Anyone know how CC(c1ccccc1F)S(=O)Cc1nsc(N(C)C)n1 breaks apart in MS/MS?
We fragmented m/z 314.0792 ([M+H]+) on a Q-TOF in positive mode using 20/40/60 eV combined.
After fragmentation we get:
123.061 / 100 | 192.027 / 67 | 103.055 / 62 | 143.052 / 46 | 77.039 / 22 | 71.061 / 9 | 194.023 / 8
